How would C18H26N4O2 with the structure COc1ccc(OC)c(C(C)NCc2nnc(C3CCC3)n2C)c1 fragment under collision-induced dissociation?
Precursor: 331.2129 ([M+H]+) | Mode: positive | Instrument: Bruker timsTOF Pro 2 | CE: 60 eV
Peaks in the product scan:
m/z 135.0444/100; 150.0678/94; 110.0715/78; 122.0715/36; 105.0701/34; 103.0546/28; 77.0388/21; 79.0543/19; 120.0573/12; 107.0495/11; 139.0986/11; 138.1031/10.
